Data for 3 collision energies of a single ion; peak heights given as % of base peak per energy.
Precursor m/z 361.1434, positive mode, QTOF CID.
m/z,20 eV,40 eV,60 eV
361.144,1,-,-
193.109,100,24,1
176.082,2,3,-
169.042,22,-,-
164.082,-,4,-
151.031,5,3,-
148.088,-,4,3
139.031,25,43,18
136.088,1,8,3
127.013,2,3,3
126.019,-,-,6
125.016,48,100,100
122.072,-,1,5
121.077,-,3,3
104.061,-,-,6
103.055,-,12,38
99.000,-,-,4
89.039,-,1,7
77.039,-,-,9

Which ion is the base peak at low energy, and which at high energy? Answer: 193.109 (C9H13N4O+) and 125.016 (C7H6Cl+), respectively.
Q: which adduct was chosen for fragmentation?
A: [M+H]+
Q: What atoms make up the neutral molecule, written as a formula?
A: C18H21ClN4O2
Q: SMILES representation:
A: n1cc(-c2cc(CNC(CCO)c3ccc(Cl)cc3)on2)c(C)n1C
